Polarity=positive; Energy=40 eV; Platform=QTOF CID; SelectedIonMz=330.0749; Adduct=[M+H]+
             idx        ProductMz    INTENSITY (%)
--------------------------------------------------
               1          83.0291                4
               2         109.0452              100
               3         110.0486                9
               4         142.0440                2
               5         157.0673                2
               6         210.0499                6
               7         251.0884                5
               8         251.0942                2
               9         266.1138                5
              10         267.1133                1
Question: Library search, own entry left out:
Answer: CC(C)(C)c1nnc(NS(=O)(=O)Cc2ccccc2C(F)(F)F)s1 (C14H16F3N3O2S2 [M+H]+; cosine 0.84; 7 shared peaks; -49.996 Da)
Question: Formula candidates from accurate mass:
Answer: C13H16FN3O2S2 (+2.5 ppm), C13H17ClN3O3P (-6.0 ppm), C11H7F4N7O (+8.5 ppm), C13H13F2N3O3S (+9.3 ppm), C11H15F4N3S2 (+9.9 ppm); 81 CHNOPSFCl formulas within 10 ppm
Question: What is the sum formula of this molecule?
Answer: C13H16FN3O2S2
Question: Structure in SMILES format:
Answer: s1c(NS(=O)(=O)Cc2cccc(F)c2)nnc1C(C)(C)C
Question: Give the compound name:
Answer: N-(5-tert-butyl-1,3,4-thiadiazol-2-yl)-1-(3-fluorophenyl)methanesulfonamide
